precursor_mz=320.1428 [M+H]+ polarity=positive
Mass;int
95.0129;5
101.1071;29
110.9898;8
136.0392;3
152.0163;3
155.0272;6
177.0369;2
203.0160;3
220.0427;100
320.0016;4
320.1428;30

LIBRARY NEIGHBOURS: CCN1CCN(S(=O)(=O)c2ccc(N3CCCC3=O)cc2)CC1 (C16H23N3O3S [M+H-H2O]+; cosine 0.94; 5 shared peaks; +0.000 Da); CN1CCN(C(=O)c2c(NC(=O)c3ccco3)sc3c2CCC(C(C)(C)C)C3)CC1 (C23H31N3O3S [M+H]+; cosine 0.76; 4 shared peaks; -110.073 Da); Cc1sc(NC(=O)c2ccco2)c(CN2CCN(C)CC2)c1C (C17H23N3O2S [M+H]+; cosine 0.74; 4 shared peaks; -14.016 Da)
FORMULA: C16H21N3O2S
SMILES: c1coc(C(=O)NCC(c2ccsc2)N2CCN(C)CC2)c1
INSTRUMENT: Orbitrap ID-X
COLLISION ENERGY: NCE 20%
